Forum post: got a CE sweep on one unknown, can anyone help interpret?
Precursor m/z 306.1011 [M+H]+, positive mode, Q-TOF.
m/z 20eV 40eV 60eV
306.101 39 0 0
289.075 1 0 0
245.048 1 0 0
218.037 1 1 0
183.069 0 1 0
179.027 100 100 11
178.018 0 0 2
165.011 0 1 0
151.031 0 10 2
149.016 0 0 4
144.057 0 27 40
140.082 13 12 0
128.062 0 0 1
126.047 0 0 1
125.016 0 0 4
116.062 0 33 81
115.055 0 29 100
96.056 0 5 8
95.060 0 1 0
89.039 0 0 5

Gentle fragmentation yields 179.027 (C10H8ClO+) as the main ion, while stronger fragmentation makes 115.055 (C9H7+) the main ion.
FRAGMENTS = 179.027 C10H8ClO+; 140.082 C6H10N3O+; 116.062 C9H8+; 115.055 C9H7+
FORMULA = C15H16ClN3O2
SMILES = OCCn1cc(NCC2=Cc3cc(Cl)ccc3OC2)cn1
